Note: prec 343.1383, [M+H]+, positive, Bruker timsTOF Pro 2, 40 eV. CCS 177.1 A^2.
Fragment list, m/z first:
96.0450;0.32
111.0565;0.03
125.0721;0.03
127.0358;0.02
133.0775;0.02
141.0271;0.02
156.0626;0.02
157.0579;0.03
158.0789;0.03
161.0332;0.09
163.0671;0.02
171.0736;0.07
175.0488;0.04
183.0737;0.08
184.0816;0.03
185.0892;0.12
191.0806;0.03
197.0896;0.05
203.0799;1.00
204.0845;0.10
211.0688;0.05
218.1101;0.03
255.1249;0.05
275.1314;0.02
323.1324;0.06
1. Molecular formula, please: C15H17F3N4O2
2. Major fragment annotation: 323.1324 C15H17F2N4O2+; 203.0799 C9H10F3N2+; 175.0488 C7H6F3N2+; 161.0332 C6H4F3N2+
3. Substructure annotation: amide; pyrazole; trifluoromethyl
4. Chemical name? N-[(3-methyl-1,2-oxazol-5-yl)methyl]-2-[3-(trifluoromethyl)-4,5,6,7-tetrahydro-1H-indazol-1-yl]acetamide
5. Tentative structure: Cc1cc(CNC(=O)Cn2nc(C(F)(F)F)c3c2CCCC3)on1
